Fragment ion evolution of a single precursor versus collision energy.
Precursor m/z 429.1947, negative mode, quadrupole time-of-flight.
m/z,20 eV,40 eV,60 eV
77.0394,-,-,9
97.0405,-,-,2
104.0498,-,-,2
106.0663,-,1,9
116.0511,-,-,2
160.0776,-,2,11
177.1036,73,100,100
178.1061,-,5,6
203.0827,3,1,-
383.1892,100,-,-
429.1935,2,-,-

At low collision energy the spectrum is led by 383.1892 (C21H24FN4O2-); at high energy, 177.1036 (C10H13N2O-) takes over.
What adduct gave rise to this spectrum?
[M+HCOO]-
Product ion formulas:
383.1892 C21H24FN4O2-; 177.1036 C10H13N2O-
Suggest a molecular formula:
C21H25FN4O2
Which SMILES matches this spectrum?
CC(NC(=O)NC1CCN(c2ccccc2F)C1)C(=O)NCc1ccccc1
